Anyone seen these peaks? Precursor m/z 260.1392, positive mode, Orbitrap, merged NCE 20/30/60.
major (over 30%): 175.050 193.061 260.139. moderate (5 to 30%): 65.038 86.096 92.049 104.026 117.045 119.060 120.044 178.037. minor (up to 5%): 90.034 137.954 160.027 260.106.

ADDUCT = [M+H]+
NEUTRAL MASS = 259.1321
CANDIDATE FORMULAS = C14H17N3O2 (-0.6 ppm), C6H19ClFN7O (-1.7 ppm), C7H17N9S (-3.2 ppm), C9H20F3N3S (-4.2 ppm); 7 CHNOPSFCl formulas within 5 ppm
FORMULA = C14H17N3O2
PRECURSOR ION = C14H18N3O2+
SMILES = COc1cccc2c(C(=O)N3CCCCC3)n[nH]c12
